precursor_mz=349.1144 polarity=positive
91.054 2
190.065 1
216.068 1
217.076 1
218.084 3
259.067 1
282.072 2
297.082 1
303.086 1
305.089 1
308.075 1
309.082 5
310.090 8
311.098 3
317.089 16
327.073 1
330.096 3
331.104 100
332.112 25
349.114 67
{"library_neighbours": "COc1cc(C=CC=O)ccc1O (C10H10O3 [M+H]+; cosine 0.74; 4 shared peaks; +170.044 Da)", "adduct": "[M+H]+", "neutral_mass": "348.1074", "formula": "C21H14F2N2O", "precursor_ion": "C21H15F2N2O+", "smiles": "Cc1ccccc1-c1c2nccc(-c3ccc(F)cc3F)c2cc[n+]1[O-]", "name": "p38 MAPK-IN-1", "instrument": "Orbitrap ID-X, MSn scans merged into one pseudo-MS2", "collision_energy": "stepped or merged NCE 20/40/45/60"}
